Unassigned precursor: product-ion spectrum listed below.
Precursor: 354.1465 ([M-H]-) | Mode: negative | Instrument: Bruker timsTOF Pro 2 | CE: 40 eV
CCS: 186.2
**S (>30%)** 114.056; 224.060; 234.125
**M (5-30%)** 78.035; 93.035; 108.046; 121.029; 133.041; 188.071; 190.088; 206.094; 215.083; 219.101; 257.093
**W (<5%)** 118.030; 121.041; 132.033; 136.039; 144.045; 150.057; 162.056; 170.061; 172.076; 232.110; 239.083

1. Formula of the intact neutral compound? C19H21N3O4
2. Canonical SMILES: COc1ncccc1CNC(=O)C1CCCN1C(=O)c1ccccc1O
3. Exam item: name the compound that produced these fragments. 1-(2-hydroxybenzoyl)-N-[(2-methoxypyridin-3-yl)methyl]pyrrolidine-2-carboxamide
